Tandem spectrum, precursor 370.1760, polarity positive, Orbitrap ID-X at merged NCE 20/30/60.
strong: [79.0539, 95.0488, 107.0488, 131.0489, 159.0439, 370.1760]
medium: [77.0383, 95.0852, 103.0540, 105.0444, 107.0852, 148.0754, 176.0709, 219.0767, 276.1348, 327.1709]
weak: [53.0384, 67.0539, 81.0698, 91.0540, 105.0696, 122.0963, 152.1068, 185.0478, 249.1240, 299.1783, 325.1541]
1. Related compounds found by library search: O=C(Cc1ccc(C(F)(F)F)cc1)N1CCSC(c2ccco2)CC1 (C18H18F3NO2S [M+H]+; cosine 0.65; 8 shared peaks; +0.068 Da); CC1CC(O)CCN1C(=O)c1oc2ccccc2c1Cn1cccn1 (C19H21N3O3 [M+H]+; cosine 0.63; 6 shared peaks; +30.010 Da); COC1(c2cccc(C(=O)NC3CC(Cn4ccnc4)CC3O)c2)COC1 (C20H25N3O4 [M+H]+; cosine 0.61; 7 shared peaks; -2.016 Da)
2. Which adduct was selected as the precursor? [M+H]+
3. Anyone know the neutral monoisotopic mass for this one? 369.1689
4. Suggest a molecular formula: C20H23N3O4
5. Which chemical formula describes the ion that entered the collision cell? C20H24N3O4+
6. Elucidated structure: N#CC1(CCCN2C(=O)NC3(CCOc4ccccc43)C2=O)CCOCC1
